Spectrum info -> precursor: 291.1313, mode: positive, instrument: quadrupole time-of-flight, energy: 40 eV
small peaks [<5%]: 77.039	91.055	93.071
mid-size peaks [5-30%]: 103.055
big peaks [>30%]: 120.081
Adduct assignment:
[M+H]+
What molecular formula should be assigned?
C16H16F2N2O
Substructure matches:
amide, primary amine, benzene ring, aryl fluoride
Proposed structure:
CN(C(=O)C(N)Cc1ccccc1)c1ccc(F)c(F)c1
Compound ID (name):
(2S)-2-amino-N-(3,4-difluorophenyl)-N-methyl-3-phenylpropanamide
